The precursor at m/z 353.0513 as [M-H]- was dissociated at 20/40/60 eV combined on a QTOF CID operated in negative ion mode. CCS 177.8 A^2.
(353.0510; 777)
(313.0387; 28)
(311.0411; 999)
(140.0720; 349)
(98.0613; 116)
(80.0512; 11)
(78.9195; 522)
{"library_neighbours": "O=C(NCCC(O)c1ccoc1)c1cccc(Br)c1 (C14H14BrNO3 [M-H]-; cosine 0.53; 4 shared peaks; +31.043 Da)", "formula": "C15H19BrN2O3", "rdbe": "7", "smiles": "CC(=O)N1CCCC(O)(C(=O)NCc2cccc(Br)c2)C1"}
